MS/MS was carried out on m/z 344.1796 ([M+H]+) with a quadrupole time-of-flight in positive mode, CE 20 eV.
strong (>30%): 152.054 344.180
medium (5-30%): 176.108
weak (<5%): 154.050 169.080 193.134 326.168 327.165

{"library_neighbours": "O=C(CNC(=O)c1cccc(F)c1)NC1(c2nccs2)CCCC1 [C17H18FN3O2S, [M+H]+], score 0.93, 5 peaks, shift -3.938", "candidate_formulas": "C19H25N3OS (+1.4 ppm), C9H26FN9S2 (-3.9 ppm), C19H22FN3O2 (+7.9 ppm), C16H29N3OS2 (-8.4 ppm), C12H26FN3O7 (-9.2 ppm); 43 CHNOPSFCl formulas within 10 ppm", "formula": "C19H25N3OS", "name": "N-[1-(2-cyclopropyl-1,3-thiazol-4-yl)ethyl]-4-(1H-pyrrol-1-yl)cyclohexane-1-carboxamide", "smiles": "C1CC(C(=O)NC(C)c2csc(C3CC3)n2)CCC1n1cccc1"}
